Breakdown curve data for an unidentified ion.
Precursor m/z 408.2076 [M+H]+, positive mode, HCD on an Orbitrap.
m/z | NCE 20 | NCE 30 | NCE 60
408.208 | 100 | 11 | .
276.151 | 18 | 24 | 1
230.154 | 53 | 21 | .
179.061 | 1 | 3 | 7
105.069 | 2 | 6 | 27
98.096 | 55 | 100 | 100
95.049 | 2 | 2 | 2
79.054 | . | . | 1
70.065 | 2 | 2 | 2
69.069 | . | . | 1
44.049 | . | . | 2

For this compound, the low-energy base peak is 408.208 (C24H27FN3O2+) and the high-energy base peak is 98.096 (C6H12N+).
1. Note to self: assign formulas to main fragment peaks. 276.151 C15H19FN3O+, 230.154 C15H20NO+, 105.069 C8H9+, 98.096 C6H12N+
2. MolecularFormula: C24H26FN3O2
3. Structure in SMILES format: Cc1cccc(CC(=O)N2CCC(Cn3c(C)nc4cc(F)ccc4c3=O)CC2)c1
